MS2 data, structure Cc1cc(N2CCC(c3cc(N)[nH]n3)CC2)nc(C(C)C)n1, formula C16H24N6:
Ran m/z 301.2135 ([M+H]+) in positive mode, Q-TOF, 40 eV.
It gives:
Big peaks (> 30 %): 301.2136 [C16H25N6+],164.1190 [C9H14N3+]
Mid-size peaks (5–30 %): 152.1188 [C8H14N3+],285.1830 [C15H21N6+],215.1308,150.1030 [C8H12N3+],178.1343 [C10H16N3+],136.0878 [C7H10N3+],135.0927 [C8H11N2+]
Small peaks (≤ 5 %): 149.0950 [C8H11N3+],137.1077 [C8H13N2+],148.0881 [C8H10N3+],105.0704,162.1032 [C9H12N3+],256.1814,94.0656
